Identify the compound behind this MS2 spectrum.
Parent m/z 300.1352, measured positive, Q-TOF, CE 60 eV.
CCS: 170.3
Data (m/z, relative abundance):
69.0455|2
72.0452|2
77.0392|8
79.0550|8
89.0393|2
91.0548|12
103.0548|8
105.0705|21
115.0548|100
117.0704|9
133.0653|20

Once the [M+H]+ adduct is accounted for, M = 300.1352 - 1.0073 = 299.1279 Da.
Mass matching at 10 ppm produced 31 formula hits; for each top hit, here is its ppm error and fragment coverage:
C13H18FN3O4 -0.7 ppm, 99%
C9H17N9OS +0.8 ppm, 99%
C14H22NO4P -2.4 ppm, 99%
C16H17N3O3 +3.1 ppm, 99%
C11H18ClN7O +6.0 ppm, 99%
Fragment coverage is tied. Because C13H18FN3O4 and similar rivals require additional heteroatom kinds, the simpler C16H17N3O3 is chosen (+3.1 ppm; RDBE 10).
The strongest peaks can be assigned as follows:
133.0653 C9H9O+, loss of C7H9N3O2
117.0704 C9H9+, loss of C7H9N3O3
115.0548 C9H7+, loss of C7H11N3O3
105.0705 C8H9+, loss of C8H9N3O3
103.0548 C8H7+, loss of C8H11N3O3
91.0548 C7H7+, loss of C9H11N3O3; benzyl/tropylium
79.0550 C6H7+, loss of C10H11N3O3
77.0392 C6H5+, loss of C10H13N3O3; phenyl
The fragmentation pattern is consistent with c12ccccc1C(NC(=O)CCn1cccn1)CC2C(=O)O, formula C16H17N3O3.
